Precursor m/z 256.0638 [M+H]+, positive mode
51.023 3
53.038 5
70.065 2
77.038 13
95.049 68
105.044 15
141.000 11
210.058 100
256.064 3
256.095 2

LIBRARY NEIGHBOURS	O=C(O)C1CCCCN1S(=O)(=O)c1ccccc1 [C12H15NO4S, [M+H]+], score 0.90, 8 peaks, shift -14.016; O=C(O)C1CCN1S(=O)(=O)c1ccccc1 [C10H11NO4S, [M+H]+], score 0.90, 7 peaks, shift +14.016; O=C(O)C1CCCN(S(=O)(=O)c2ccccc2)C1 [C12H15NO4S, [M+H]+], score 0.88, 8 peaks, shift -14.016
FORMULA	C11H13NO4S
PRECURSOR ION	C11H14NO4S+
FRAGMENTS	210.058 C10H12NO2S+; 141.000 C6H5O2S+; 77.038 C6H5+
CLASS	Carboxylic acids and derivatives
SMILES	O=C(O)C1CCCN1S(=O)(=O)c1ccccc1
INSTRUMENT	Orbitrap ID-X
COLLISION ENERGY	merged NCE 15/20/60
